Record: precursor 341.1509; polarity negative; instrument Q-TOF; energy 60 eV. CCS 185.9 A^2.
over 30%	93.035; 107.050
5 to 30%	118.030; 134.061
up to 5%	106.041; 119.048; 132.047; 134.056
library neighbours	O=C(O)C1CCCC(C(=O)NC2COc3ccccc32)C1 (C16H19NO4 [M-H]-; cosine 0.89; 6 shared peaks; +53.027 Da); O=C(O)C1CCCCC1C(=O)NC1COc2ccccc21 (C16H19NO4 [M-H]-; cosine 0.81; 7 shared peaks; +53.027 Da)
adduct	[M+HCOO]-
formula	C18H20N2O2
smiles	CCc1ccccc1CNC(=O)NC1COc2ccccc21
